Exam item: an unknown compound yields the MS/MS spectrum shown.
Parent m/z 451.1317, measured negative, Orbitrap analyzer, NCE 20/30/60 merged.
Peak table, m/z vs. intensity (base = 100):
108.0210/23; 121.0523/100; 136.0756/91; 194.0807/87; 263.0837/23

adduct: [M+HCOO]-
formula: C23H22N2O3S
smiles: COc1ccc(OCC(=O)N(C)C(c2cccs2)c2c[nH]c3ccccc23)cc1
